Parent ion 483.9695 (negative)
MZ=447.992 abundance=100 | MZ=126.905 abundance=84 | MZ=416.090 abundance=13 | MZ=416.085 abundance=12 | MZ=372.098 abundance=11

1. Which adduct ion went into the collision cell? [M+Cl]-
2. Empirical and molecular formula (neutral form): C15H17ClIN3O3
3. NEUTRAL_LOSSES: ClH (hydrogen chloride) to 447.992
4. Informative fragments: 126.905 = iodide
5. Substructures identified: amide; phenol; aniline nitrogen; benzene ring; piperazine; aryl chloride
6. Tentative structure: C=CC(=O)N1CCN(C(=O)CNc2cc(I)c(Cl)cc2O)CC1
7. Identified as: K-Ras(G12C) inhibitor 12
8. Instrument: Orbitrap ID-X, MSn scans merged into one pseudo-MS2
9. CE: NCE 15/20/40/60 merged
